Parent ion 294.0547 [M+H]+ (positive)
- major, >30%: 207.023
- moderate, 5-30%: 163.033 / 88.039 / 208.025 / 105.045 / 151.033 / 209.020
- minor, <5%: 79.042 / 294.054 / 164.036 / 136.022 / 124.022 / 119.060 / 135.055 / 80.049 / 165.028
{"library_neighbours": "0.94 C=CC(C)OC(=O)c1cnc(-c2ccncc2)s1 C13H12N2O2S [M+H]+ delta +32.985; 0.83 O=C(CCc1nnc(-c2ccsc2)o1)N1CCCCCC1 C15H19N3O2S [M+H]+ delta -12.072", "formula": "C12H11N3O4S", "fragments": "207.023 C9H7N2O2S+, 163.033 C8H7N2S+, 88.039 C3H6NO2+, 79.042 C5H5N+", "smiles": "NC(=O)OCCOC(=O)c1cnc(-c2ccncc2)s1", "instrument": "Bruker timsTOF Pro 2", "collision_energy": "stepped 20/40/60 eV", "ccs": "169.7"}
